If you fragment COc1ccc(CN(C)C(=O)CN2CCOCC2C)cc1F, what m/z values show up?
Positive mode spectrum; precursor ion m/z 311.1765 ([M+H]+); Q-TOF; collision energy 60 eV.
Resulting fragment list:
[[139.0556, 100] "C8H8FO+"; [114.0916, 52] "C6H12NO+"; [77.0390, 36] "C6H5+"; [105.0337, 25] "C7H5O+"; [96.0373, 23] "C6H5F+"; [109.0451, 12] "C7H6F+"; [124.0322, 10] "C7H5FO+"; [91.0545, 7] "C7H7+"; [95.0301, 3] "C6H4F+"; [83.0296, 2] "C5H4F+"]
Collision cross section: 174.5
